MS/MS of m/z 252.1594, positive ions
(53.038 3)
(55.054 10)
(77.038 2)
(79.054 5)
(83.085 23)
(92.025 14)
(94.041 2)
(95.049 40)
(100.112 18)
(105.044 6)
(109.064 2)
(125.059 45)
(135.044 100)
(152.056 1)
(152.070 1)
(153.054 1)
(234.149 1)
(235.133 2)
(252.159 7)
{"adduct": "[M+H]+", "formula": "C14H21NO3", "diagnostic_ions": "135.044 = methylenedioxybenzyl or methoxybenzoyl", "smiles": "COc1cccc(C(=O)NC(CO)CC(C)C)c1", "instrument": "Orbitrap ID-X", "collision_energy": "stepped or merged NCE 20/30/60"}
